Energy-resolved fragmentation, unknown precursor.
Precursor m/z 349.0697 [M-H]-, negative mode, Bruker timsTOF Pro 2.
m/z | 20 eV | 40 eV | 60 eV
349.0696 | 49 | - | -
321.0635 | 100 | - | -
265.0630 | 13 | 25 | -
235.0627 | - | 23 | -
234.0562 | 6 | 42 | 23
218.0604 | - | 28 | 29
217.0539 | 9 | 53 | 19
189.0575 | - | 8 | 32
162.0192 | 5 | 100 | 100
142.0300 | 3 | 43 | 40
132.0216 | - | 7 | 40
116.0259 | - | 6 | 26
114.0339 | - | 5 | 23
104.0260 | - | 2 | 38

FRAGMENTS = 265.0630 C15H9N2O3-; 234.0562 C15H8NO2-; 162.0192 C8H4NO3-; 142.0300 C9H4NO-
FORMULA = C16H10N6O4
SMILES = o1c(C(=O)Nc2cccc(-c3nnn[nH]3)c2)cc2cc([N+](=O)[O-])ccc12
